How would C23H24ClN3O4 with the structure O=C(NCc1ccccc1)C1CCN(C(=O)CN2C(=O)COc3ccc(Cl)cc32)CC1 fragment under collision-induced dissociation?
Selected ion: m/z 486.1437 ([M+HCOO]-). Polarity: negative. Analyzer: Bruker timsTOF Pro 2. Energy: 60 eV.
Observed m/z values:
>30%: m/z 150.0113 [C8H5ClN-]; 179.9849 [C8H3ClNO2-]; 217.1341 [C13H17N2O-]
5-30%: m/z 140.0276 [C7H7ClN-]; 151.9906 [C7H3ClNO-]; 154.0039; 154.0064 [C7H5ClNO-]; 166.0059 [C8H5ClNO-]; 182.0025 [C8H5ClNO2-]; 194.0003 [C9H5ClNO2-]; 196.0156; 215.1187 [C13H15N2O-]
<5%: m/z 77.0382 [C6H5-]; 151.9937; 168.0214 [C8H7ClNO-]; 196.0271
